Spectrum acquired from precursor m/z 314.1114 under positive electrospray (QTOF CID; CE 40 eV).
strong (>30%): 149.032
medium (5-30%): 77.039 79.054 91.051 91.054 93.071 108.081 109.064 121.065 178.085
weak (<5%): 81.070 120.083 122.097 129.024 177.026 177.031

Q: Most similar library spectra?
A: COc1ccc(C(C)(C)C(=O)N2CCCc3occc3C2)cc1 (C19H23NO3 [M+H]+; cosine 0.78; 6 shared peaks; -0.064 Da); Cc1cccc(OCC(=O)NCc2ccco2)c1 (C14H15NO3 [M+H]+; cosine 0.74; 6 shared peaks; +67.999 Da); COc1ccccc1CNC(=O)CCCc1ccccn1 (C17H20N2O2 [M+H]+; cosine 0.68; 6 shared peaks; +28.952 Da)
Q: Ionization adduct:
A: [M+H-H2O]+
Q: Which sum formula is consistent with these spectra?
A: C14H16F3N3O3
Q: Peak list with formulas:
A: 149.032 C5H4F3N2+, 121.065 C8H9O+, 109.064 C7H9O+, 91.054 C7H7+, 77.039 C6H5+
Q: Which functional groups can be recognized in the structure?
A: carboxylic acid; amide; piperidine; pyrazole; trifluoromethyl
Q: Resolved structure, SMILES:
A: O=C(O)C1CC12CCN(C(=O)Cn1ccc(C(F)(F)F)n1)CC2
